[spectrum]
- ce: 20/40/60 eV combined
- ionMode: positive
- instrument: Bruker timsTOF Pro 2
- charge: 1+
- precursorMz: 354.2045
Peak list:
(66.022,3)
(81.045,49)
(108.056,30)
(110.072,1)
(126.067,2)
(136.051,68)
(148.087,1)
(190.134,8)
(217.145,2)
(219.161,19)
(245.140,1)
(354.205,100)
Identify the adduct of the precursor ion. [M+H]+
Exact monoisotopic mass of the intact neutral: 353.1964
Assigned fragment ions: 136.051 C6H6N3O+, 108.056 C5H6N3+, 81.045 C4H5N2+
Determine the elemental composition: C18H23N7O
Elucidated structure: CNc1cnc(C(=O)N2CC(c3nc(C4CC4)n[nH]3)C(C3CC3)C2)cn1
